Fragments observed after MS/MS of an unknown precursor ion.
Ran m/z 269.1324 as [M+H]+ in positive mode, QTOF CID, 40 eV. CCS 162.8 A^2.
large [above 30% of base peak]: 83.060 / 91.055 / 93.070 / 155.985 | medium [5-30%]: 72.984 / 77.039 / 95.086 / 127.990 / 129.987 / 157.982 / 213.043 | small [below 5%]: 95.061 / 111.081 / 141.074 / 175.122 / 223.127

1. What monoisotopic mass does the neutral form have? 268.1245
2. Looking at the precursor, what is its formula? C13H21N2O2S+
3. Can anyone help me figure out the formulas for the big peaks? 95.086 C7H11+, 93.070 C7H9+, 91.055 C7H7+, 83.060 C4H7N2+, 77.039 C6H5+
4. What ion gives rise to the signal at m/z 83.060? C4H7N2+
5. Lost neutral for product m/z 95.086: C6H10N2O2S
6. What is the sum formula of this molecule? C13H20N2O2S
7. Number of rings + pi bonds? 5
8. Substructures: carboxylic acid, thioether, pyrazole
9. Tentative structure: CSCC1CCC(C(=O)O)(n2cc(C)cn2)CC1
